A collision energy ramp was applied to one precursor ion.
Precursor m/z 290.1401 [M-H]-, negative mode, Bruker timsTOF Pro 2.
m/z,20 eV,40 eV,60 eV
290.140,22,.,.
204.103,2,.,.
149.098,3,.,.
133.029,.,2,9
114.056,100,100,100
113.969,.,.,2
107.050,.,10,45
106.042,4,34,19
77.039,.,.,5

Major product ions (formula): 114.056 C5H8NO2-, 107.050 C7H7O-, 106.042 C7H6O-. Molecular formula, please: C16H21NO4. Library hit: 1-{2-[2-(propan-2-yloxy)phenyl]acetyl}pyrrolidine-3-carboxylic acid. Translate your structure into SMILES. CC(C)Oc1ccccc1CC(=O)N1CCC(C(=O)O)C1.
